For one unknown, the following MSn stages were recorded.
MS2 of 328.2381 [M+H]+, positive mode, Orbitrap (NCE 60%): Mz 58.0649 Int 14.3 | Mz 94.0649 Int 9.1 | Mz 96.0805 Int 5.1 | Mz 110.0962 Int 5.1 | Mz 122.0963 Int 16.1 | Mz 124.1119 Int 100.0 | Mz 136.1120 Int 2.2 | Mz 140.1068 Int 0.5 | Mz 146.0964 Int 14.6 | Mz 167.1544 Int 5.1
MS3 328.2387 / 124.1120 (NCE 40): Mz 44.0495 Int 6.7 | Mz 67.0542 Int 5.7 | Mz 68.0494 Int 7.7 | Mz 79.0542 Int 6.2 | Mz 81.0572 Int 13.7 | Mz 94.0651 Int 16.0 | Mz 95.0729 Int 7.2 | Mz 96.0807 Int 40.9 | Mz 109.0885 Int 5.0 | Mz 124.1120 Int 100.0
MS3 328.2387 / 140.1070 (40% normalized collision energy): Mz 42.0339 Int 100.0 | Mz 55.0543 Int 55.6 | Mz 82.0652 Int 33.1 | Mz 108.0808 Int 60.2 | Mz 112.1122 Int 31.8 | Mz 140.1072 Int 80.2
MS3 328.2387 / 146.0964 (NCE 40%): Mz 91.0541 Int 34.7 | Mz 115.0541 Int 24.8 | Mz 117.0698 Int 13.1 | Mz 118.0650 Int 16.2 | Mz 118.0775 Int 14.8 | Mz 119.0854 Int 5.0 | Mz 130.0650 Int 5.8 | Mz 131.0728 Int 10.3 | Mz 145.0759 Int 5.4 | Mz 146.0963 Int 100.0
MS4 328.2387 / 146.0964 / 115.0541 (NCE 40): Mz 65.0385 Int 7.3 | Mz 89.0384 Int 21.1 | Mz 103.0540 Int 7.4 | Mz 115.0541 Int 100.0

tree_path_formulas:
C20H30N3O+, minus C12H16N2O gives C8H14N+
C20H30N3O+, minus C12H16N2 gives C8H14NO+
C20H30N3O+, minus C10H18N2O gives C10H12N+, minus CH5N gives C9H7+
{"formula": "C20H29N3O", "smiles": "c12ccc(NC(=O)CN3CCC4(CCCN(C)C4)C3)cc1CCC2"}
